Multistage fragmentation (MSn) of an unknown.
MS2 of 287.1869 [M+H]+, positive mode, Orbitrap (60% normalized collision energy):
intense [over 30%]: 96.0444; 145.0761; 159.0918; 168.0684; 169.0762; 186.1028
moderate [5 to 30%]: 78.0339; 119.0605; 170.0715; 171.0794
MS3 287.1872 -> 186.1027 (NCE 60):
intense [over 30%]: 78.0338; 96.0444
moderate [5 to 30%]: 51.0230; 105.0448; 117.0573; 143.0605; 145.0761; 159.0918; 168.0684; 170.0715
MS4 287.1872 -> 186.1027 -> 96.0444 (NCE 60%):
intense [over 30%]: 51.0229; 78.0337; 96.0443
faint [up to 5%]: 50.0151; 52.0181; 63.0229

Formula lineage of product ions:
C16H23N4O+ -(C5H11NO)-> C11H12N3+
1. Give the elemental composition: C16H22N4O
2. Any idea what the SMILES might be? Cc1nn(-c2ccccn2)c(C)c1CNCC1CCCO1
